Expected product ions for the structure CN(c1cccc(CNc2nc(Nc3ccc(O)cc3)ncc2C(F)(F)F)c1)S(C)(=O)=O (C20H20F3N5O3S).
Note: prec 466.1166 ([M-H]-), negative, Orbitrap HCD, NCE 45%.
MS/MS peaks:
327.112 100
326.104 71
133.040 61
347.118 59
367.124 45
346.110 41
328.119 37
78.985 30
